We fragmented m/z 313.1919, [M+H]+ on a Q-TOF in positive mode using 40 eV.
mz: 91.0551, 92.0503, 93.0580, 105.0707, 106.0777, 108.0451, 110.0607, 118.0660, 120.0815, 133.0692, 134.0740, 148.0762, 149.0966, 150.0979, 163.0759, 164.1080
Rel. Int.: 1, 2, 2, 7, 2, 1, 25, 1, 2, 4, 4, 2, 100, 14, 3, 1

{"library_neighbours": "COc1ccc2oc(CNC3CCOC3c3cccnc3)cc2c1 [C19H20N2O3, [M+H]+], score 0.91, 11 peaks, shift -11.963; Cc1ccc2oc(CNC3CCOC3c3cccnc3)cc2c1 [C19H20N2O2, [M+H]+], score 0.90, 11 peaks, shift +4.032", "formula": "C19H24N2O2", "groups": "methoxy; secondary amine; benzene ring; pyridine", "smiles": "COc1c(C)cc(CNC2CCOC2c2cccnc2)cc1C"}
